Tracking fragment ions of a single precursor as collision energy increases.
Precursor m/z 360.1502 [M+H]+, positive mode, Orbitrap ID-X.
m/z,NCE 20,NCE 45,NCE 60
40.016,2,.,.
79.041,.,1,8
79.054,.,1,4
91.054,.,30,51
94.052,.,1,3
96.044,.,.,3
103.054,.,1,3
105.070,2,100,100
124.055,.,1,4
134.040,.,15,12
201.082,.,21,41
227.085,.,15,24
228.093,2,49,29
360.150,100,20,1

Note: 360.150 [C22H19FN3O+] is the top peak at low CE, replaced by 105.070 [C8H9+] once the energy is high.
FORMULA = C22H18FN3O
NAME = N-[2-(4-fluorophenyl)imidazo[1,2-a]pyridin-3-yl]-3-phenylpropanamide
SMILES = O=C(CCc1ccccc1)Nc1c(-c2ccc(F)cc2)nc2ccccn12
